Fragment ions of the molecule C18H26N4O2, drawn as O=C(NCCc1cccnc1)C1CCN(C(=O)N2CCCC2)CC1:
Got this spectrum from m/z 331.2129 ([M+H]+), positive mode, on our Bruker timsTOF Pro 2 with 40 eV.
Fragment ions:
S [> 30 %]: 98.061 [C5H8NO+] 106.066 [C7H8N+] 112.076 [C6H10NO+] 149.072 [C8H9N2O+] 217.135 [C13H17N2O+] 260.141 [C14H18N3O2+] | M [5–30 %]: 84.081 [C5H10N+] 94.065 [C6H8N+] 123.092 [C7H11N2+] 173.108 [C11H13N2+] | W [≤ 5 %]: 93.058 [C6H7N+] 231.114 [C13H15N2O2+]
